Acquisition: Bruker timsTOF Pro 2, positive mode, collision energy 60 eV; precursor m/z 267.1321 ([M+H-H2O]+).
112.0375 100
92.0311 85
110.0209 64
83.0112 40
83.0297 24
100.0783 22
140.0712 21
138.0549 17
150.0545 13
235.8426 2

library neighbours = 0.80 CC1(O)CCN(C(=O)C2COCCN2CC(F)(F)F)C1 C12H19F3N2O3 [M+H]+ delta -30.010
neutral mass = 284.1348
formula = C11H19F3N2O3
fragments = 140.0712 C7H10NO2+; 138.0549 C7H8NO2+; 112.0375 C3H5F3N+; 110.0209 C3H3F3N+; 92.0311 C3H4F2N+; 83.0112 C2H2F3+
smiles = CC(C)(O)CNC(=O)C1COCCN1CC(F)(F)F
